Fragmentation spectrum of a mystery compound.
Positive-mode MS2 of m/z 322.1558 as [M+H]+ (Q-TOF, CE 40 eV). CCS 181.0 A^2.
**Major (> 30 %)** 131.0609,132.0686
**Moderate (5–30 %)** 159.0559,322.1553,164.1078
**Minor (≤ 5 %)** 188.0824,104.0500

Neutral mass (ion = [M+H]+): 322.1558 - 1.0073 = 321.1485 Da.
33 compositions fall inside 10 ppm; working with C19H19N3O2 (+2.5 ppm; RDBE 12).
Annotated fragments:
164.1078 C10H14NO+, loss of C9H6N2O
159.0559 C9H7N2O+, loss of C10H13NO
132.0686 C8H8N2+, loss of C11H12NO2
131.0609 C8H7N2+, loss of C11H13NO2
Explained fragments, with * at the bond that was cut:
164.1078 *N1CC(C)Oc2ccc(C)cc21
159.0559 *C(=O)Cc1c[nH]c2ncccc12
132.0686 *Cc1c[nH]c2ncccc12
131.0609 *Cc1c[nH]c2ncccc12
Answer: C19H19N3O2, Cc1ccc2c(c1)N(C(=O)Cc1c[nH]c3ncccc13)CC(C)O2
